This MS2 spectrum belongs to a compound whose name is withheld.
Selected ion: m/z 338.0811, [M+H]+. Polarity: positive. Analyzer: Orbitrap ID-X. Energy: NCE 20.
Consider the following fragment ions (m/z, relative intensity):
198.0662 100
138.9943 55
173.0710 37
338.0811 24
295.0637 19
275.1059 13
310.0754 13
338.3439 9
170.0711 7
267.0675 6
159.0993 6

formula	C17H12ClN5O
smiles	C(C#N)(C(=O)c1cccc(Cl)c1)c1nnnn1-c1ccc(C)cc1
